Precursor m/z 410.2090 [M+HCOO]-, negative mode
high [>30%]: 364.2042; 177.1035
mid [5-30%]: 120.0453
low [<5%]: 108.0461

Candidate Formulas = C22H27N3O2 (+1.3 ppm), C14H32ClN7S (-5.6 ppm), C14H28FN5O5 (+9.2 ppm); 35 CHNOPSFCl formulas within 10 ppm
Formula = C22H27N3O2
Groups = phenol; aniline nitrogen; urea; benzene ring; piperazine
Smiles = O=C(NCC1CC(c2ccccc2)C1)N1CCN(c2cccc(O)c2)CC1
Instrument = Bruker timsTOF Pro 2
Collision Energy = stepped 20/40/60 eV
Ccs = 198.3
